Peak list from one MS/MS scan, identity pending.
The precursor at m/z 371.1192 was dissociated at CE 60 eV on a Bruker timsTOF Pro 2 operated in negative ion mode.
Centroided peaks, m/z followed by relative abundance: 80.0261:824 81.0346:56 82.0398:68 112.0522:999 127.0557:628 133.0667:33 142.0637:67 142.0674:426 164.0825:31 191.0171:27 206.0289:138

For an [M-H]- ion, the uncharged species has mass 371.1192 + 1.0073 = 372.1265 Da.
Accurate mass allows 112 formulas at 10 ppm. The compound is C18H20N4O3S (+2.3 ppm, 11 rings plus double bonds).
Fragment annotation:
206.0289 C10H8NO2S-, loss of C8H11N3O
127.0557 C10H7-, loss of C8H12N4O3S
112.0522 C4H6N3O-, loss of C14H13NO2S
82.0398 C3H4N3-, loss of C15H15NO3S
80.0261 C3H2N3-, loss of C15H17NO3S
Possible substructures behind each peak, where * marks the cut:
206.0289 *NS(=O)(=O)c1cccc2ccccc12
127.0557 *c1cccc2ccccc12
112.0522 *c1nc(COC)nn1*
Hence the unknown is COCc1nc2n(n1)CCCC2NS(=O)(=O)c1cccc2ccccc12, corresponding to C18H20N4O3S.
